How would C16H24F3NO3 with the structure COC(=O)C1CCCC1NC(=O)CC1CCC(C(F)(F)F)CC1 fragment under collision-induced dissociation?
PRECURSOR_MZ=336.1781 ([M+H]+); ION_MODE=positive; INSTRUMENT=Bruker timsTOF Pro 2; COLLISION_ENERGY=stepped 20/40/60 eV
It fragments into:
67.055	63
69.070	49
79.055	24
81.070	22
84.081	43
95.050	500
97.045	41
103.036	30
105.070	30
112.076	844
123.042	22
123.061	24
125.077	137
144.103	173
145.083	169
165.089	63
193.084	38
304.153	999
336.179	124
